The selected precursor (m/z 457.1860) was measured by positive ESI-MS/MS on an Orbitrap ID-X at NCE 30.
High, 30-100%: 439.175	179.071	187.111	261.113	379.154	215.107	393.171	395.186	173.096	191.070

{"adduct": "[M+H]+", "formula": "C25H28O8", "fragments": "439.175 C25H27O7+; 379.154 C23H23O5+; 261.113 C15H17O4+; 187.111 C13H15O+; 179.071 C10H11O3+", "class": "Dioxepanes / 1,4-dioxepanes", "groups": "lactone; ketone; alcohol; epoxide", "smiles": "C=C1C2(C)CC3C4(C)OC(C5OC56C4=CC(=O)OC6(C)C)C3(C)C13C(=O)OC(C)C3(O)C2=O"}
